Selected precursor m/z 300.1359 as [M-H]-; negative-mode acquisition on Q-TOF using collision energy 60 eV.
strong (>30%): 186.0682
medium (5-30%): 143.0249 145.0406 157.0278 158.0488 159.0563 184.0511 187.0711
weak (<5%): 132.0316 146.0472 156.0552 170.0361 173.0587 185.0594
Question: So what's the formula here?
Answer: C16H19N3O3
Question: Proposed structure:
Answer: COc1ccc2nc(N3CC(C)C(C(=O)O)C3)c(C)nc2c1
